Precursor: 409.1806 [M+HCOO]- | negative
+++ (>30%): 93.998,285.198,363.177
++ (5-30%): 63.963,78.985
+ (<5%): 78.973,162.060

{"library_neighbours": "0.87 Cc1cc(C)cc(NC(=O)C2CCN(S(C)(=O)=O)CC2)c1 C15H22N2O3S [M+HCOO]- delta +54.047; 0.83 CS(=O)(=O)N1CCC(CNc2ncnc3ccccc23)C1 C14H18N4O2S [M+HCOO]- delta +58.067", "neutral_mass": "364.1821", "formula": "C19H28N2O3S", "fragments": "363.177 C19H27N2O3S-, 285.198 C18H25N2O-, 93.998 CH4NO2S-, 78.985 CH3O2S-, 63.963 O2S-", "smiles": "CC1(C)CCC(NC(=O)C2CCN(S(C)(=O)=O)CC2)c2ccccc21", "name": "N-(4,4-dimethyl-1,2,3,4-tetrahydronaphthalen-1-yl)-1-methanesulfonylpiperidine-4-carboxamide", "instrument": "Bruker timsTOF Pro 2", "collision_energy": "40 eV", "ccs": "201.3"}
